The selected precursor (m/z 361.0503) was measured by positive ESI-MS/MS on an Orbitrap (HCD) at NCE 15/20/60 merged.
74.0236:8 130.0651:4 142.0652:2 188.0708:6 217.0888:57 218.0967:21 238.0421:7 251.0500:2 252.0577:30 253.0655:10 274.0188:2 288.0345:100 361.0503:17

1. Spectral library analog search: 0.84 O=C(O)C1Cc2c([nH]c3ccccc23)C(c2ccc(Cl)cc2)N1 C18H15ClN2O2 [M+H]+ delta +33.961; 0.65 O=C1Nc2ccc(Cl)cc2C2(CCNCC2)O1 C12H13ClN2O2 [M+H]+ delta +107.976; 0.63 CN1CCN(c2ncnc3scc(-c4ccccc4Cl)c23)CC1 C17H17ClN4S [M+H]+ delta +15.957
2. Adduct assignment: [M+H]+
3. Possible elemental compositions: C18H14Cl2N2O2 (-0.6 ppm), C14H12ClF3N4S (+1.9 ppm), C16H18ClFO2S2 (+2.6 ppm), C11H11Cl2FN8O (+3.7 ppm), C10H11F3N2O9 (+3.8 ppm); 77 CHNOPSFCl formulas within 5 ppm
4. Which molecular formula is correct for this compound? C18H14Cl2N2O2
5. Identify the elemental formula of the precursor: C18H15Cl2N2O2+
6. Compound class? Alkaloids and derivatives > Harmala alkaloids
7. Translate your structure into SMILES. c1(Cl)cc(Cl)ccc1C1NC(C(=O)O)Cc2c1[nH]c1ccccc21
8. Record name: GNF-Pf-4188
